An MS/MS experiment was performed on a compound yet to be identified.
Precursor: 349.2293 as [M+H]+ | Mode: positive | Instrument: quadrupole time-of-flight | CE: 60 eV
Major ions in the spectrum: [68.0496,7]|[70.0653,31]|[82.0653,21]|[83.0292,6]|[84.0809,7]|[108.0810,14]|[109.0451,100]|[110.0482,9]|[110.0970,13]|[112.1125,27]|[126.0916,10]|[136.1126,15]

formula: C20H29FN2O2
smiles: CC(C)N1CCCC(N2CCC(OCc3ccccc3F)CC2)C1=O
